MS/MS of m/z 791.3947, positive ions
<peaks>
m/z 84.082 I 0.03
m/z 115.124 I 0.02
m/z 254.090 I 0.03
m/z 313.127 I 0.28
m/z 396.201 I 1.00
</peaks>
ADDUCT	[2M+H]+
FORMULA	C19H24F3N5O
FRAGMENTS	396.201 C19H25F3N5O+; 313.127 C14H16F3N4O+
DIAGNOSTIC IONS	84.082 = tetrahydropyridinium (piperidine type)
GROUPS	amide; secondary amine; pyridine; piperidine; pyrazole; trifluoromethyl
SMILES	Cc1nn(-c2ccc(C(F)(F)F)cn2)c(C)c1CC(=O)N(C)C1CCNCC1
INSTRUMENT	Bruker timsTOF Pro 2
COLLISION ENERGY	20/40/60 eV combined
CCS	284.4
